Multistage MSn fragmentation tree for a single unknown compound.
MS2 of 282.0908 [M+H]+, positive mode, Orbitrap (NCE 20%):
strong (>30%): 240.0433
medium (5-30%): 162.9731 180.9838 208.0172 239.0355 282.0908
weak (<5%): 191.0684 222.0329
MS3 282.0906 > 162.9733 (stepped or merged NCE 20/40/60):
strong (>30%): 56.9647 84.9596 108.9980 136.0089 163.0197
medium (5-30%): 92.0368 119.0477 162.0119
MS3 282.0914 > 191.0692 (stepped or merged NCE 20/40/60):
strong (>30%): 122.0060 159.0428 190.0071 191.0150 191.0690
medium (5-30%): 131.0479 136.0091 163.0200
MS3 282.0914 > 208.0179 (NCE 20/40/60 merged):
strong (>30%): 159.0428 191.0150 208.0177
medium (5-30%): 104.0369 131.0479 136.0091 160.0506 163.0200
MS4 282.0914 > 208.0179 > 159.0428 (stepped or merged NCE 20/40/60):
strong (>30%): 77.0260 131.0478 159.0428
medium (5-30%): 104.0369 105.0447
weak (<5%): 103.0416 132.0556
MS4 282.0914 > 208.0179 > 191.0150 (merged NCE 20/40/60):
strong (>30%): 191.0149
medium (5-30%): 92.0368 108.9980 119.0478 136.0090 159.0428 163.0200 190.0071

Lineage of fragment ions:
C12H16N3O3S+ -(C4H10O)-> C8H6N3O2S+ -(HOS)-> C8H5N3O+
C12H16N3O3S+ -(C4H10O)-> C8H6N3O2S+ -(HO)-> C8H5N3OS+
{"formula": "C12H15N3O3S", "smiles": "O(C)C(=O)Nc1nc2ccc([S+]([O-])CCC)cc2[nH]1", "name": "Ricobendazole"}
